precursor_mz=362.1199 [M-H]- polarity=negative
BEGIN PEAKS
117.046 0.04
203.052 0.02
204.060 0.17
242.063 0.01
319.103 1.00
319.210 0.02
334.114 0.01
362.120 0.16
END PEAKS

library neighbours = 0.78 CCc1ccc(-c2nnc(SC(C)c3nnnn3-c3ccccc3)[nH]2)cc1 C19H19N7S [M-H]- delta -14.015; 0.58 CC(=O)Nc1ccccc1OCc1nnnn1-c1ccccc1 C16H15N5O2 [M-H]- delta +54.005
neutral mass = 363.1266
formula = C18H17N7S
smiles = c1ccc(-n2nnnc2CSc2n[nH]c(-c3ccc(CC)cc3)n2)cc1
instrument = Bruker timsTOF Pro 2
collision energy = 20 eV
ccs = 184.8
